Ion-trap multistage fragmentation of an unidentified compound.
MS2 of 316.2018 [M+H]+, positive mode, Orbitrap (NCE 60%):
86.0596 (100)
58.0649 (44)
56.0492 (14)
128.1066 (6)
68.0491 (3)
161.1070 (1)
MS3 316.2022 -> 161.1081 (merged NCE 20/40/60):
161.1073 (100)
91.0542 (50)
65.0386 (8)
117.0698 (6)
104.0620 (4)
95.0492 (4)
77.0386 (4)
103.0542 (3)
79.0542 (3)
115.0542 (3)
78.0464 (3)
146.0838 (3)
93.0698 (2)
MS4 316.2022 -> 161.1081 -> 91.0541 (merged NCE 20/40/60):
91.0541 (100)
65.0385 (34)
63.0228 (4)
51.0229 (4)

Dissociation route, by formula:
C18H26N3O2+ -(C8H13NO2)-> C10H13N2+
Based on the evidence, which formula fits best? C18H25N3O2
Compound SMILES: CC(C)c1ccc(-c2noc(C3CN(C(C)C)CCO3)n2)cc1
